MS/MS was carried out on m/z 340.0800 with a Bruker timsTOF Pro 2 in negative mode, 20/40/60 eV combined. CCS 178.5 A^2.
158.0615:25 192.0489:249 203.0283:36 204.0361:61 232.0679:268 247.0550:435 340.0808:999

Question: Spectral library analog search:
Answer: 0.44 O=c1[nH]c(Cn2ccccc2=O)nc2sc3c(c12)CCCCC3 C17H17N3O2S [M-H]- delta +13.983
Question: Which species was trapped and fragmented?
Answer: [M-H]-
Question: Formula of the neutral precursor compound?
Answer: C14H19N3O3S2
Question: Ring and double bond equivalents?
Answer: 7
Question: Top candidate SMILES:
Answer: c12sc3nc(CS(=O)(=O)N(C)C)[nH]c(=O)c3c1CCCCC2
